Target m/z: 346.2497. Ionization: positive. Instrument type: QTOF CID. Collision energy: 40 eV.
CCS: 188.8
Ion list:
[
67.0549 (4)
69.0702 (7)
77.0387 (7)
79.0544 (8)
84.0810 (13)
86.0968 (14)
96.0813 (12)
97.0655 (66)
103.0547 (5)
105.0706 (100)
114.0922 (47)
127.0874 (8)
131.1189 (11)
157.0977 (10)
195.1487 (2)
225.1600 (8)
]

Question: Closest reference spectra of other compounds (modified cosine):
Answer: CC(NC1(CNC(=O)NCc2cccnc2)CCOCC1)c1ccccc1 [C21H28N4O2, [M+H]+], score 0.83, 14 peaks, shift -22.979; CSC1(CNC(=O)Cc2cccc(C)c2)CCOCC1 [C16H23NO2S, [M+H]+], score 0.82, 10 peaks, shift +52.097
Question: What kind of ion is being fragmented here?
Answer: [M+H]+
Question: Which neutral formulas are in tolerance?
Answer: C20H31N3O2 (+2.3 ppm), C19H36ClNO2 (-3.0 ppm), C15H32ClN7 (+4.8 ppm); 14 CHNOPSFCl formulas within 10 ppm
Question: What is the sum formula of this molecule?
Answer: C20H31N3O2
Question: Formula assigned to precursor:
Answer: C20H32N3O2+
Question: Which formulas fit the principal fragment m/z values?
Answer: 114.0922 C6H12NO+, 105.0706 C8H9+, 97.0655 C6H9O+
Question: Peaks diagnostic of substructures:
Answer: 77.0387 = phenyl
Question: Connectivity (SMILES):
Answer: CC(NC1(CNC(=O)NC(C)C2CC2)CCOCC1)c1ccccc1
Question: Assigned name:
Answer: 3-(1-cyclopropylethyl)-1-({4-[(1-phenylethyl)amino]oxan-4-yl}methyl)urea
